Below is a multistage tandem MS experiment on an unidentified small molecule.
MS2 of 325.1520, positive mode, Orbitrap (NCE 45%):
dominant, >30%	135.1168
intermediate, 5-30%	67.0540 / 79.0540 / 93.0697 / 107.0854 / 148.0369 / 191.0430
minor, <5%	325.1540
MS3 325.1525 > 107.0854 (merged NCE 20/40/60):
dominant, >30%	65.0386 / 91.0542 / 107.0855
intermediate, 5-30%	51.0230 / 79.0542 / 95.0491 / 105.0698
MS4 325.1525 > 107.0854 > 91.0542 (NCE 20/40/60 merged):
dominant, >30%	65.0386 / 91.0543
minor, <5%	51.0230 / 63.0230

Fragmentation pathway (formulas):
C17H20F3N2O+ -(C9H9F3N2O)-> C8H11+ -(CH4)-> C7H7+
{"adduct": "[M+H]+", "formula": "C17H19F3N2O", "smiles": "O=C(Nc1ccc(F)c(F)c1F)NC12CC3CC(CC(C3)C1)C2"}
